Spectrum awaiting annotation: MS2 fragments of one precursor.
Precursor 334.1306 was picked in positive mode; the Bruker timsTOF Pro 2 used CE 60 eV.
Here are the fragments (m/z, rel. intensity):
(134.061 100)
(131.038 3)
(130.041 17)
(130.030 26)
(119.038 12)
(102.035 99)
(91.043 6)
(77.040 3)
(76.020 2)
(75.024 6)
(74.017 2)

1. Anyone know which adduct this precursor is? [M+H]+
2. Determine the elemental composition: C18H15N5O2
3. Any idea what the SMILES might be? COc1ccc(-c2nc(CNC(=O)c3ccc(C#N)cc3)n[nH]2)cc1
